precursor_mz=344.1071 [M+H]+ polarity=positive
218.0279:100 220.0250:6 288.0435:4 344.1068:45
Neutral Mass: 343.0991
Candidate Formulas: C17H17N3O3S (+2.2 ppm), C12H18ClN7OS (+4.7 ppm), C12H15F2N7OS (-8.3 ppm), C17H14FN3O4 (+8.7 ppm); 78 CHNOPSFCl formulas within 10 ppm
Formula: C17H17N3O3S
Smiles: CC(C)(C)c1noc(CN2c3cccc4cccc(c34)S2(=O)=O)n1
Instrument: Bruker timsTOF Pro 2
Collision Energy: 20 eV
Ccs: 174.6
